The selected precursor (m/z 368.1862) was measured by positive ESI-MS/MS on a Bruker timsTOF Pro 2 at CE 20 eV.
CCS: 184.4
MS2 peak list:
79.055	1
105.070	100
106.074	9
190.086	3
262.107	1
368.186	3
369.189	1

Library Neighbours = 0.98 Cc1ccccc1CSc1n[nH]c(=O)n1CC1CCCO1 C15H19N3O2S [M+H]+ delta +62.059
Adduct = [M+H]+
Formula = C22H25NO4
Fragments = 105.070 C8H9+
Smiles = Cc1ccccc1COC(C)C(=O)N1CC(C(=O)O)C(c2ccccc2)C1
